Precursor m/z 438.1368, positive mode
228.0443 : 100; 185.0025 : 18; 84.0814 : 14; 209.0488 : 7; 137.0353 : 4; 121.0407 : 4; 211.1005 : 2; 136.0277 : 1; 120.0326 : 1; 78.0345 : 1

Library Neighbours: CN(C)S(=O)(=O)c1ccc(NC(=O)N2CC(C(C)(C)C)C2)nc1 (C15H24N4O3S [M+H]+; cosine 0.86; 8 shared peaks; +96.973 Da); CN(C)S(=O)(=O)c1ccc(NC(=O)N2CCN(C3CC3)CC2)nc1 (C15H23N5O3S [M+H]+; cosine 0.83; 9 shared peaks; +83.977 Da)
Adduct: [M+H]+
Candidate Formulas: C16H31Cl2FNO5P (-1.3 ppm), C19H24ClN5O3S (+1.6 ppm), C25H16FN5O2 (+1.6 ppm), C19H29ClFNO3S2 (+7.7 ppm); 219 CHNOPSFCl formulas within 10 ppm
Formula: C19H24ClN5O3S
Fragments: 209.0488 C8H9N4OS+, 84.0814 C5H10N+
Diagnostic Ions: 84.0814 = tetrahydropyridinium (piperidine type)
Smiles: N1(C(=O)Nc2ccc(S(=O)(=O)N(C)C)cn2)CCC(Nc2ccc(Cl)cc2)CC1
Instrument: Bruker timsTOF Pro 2
Collision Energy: 40 eV
Ccs: 217.6
